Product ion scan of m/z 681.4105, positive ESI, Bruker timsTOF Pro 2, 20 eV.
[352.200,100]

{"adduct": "[2M+Na]+", "neutral_mass": "329.2103", "formula": "C19H27N3O2", "rdbe": "8"}
